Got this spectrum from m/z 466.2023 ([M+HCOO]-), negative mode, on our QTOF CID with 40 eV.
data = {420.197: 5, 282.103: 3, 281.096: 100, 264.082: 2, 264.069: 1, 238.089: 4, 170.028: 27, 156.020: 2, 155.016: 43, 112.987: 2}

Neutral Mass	421.2035
Precursor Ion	C22H32N3O6S-
Fragments	281.096 C13H17N2O3S-, 170.028 C7H8NO2S-, 155.016 C7H7O2S-
Formula	C21H31N3O4S
Rdbe	8
Groups	amide; sulfonamide; benzene ring; piperidine
Smiles	N(CCC(=O)N1CCCCC1)C(=O)C1CCN(S(=O)(=O)c2ccc(C)cc2)CC1
